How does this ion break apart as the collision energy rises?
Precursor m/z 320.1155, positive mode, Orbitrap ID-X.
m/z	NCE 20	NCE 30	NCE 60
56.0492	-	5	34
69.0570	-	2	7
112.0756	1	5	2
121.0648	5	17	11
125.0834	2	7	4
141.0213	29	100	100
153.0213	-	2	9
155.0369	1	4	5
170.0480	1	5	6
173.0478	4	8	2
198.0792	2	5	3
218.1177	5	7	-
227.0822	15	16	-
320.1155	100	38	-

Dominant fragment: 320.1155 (C16H19ClN3O2+) at low energy, 141.0213 (C6H6ClN2+) at high energy.
1. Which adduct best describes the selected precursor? [M+H]+
2. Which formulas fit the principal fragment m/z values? 141.0213 C6H6ClN2+, 121.0648 C8H9O+, 56.0492 C3H6N+
3. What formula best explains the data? C16H18ClN3O2
4. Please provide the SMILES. CC(Oc1ccccc1)C(=O)N1CC(Cn2cc(Cl)cn2)C1
